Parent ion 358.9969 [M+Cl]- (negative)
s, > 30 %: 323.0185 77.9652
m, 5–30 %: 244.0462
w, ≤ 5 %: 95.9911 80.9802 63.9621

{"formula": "C10H16N2O4S3", "fragments": "323.0185 C10H15N2O4S3-; 244.0462 C10H14NO2S2-; 80.9802 C4HS-; 77.9652 NO2S-; 63.9621 O2S-", "groups": "sulfone, secondary amine, sulfonamide, thiophene", "smiles": "CCNC1CC(C)S(=O)(=O)c2sc(S(N)(=O)=O)cc21", "name": "dorzolamide", "instrument": "Orbitrap ID-X, MSn scans merged into one pseudo-MS2", "collision_energy": "stepped or merged NCE 15/20/40/60"}
